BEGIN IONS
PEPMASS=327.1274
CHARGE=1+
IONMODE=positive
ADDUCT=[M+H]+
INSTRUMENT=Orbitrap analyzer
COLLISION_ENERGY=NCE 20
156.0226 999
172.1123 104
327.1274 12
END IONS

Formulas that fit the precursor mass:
C17H18N4OS (0.0 ppm), C18H24Cl2O (-0.9 ppm), C12H22O10 (-3.6 ppm), C19H19ClN2O (+4.7 ppm); 25 CHNOPSFCl formulas within 5 ppm
Assigned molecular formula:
C17H18N4OS
Which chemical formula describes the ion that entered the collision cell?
C17H19N4OS+
Resolved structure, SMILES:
Cn1cnnc1SCC(=O)n1c2c(c3ccccc31)CCCC2
